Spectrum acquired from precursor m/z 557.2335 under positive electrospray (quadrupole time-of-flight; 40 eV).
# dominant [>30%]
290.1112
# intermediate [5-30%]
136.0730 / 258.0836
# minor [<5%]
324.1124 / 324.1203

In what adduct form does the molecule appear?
[2M+Na]+
Give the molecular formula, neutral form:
C12H17N3O4
Output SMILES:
COCC1(C(=O)O)CCCN1C(=O)c1cnn(C)c1
